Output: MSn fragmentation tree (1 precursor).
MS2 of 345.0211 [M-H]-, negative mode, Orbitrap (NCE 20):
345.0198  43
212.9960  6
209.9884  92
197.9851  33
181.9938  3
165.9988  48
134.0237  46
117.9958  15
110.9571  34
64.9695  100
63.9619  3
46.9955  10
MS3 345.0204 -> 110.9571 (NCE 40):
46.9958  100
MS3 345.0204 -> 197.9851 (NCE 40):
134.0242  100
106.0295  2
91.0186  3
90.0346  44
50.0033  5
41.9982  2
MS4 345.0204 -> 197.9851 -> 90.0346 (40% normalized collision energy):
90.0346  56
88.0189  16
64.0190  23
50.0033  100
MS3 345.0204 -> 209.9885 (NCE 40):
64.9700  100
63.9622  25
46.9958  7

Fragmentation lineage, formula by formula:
C12H13N2O6S2- -(C5H9NO2S)-> C7H4NO4S- -(CO4S)-> C6H4N-
C12H13N2O6S2- -(C7H5NO2)-> C5H8NO4S2-
1. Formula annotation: C12H14N2O6S2
2. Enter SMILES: CSCCC(NS(=O)(=O)c1ccc2[nH]c(=O)oc2c1)C(=O)O
